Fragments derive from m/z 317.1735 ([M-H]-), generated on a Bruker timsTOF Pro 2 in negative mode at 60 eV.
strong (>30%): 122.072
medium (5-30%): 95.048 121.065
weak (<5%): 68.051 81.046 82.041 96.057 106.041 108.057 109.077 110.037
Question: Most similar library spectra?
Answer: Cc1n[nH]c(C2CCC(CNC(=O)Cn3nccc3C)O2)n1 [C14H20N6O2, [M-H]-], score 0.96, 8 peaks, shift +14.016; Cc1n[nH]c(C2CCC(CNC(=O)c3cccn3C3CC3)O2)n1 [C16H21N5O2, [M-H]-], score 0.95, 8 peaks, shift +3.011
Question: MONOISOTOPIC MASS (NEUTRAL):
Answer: 318.1804
Question: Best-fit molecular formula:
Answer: C15H22N6O2
Question: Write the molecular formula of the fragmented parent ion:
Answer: C15H21N6O2-
Question: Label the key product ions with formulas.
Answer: 122.072 C6H8N3-; 108.057 C5H6N3-; 106.041 C5H4N3-; 96.057 C4H6N3-; 82.041 C3H4N3-
Question: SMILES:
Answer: CCn1cc(C(=O)NCC2CCC(c3nc(C)n[nH]3)O2)c(C)n1
